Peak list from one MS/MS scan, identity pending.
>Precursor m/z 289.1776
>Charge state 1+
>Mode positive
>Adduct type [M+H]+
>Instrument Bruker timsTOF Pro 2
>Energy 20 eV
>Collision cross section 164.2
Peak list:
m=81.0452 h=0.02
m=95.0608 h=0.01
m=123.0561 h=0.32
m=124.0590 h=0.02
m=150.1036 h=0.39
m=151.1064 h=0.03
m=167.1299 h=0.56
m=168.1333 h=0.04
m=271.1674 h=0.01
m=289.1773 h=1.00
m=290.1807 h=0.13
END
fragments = 167.1299 C8H15N4+; 150.1036 C8H12N3+; 123.0561 C6H7N2O+
formula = C14H20N6O
groups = amide, imidazole
smiles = n1c(CC)nc2n1CCCC2NC(=O)CCc1c[nH]cn1
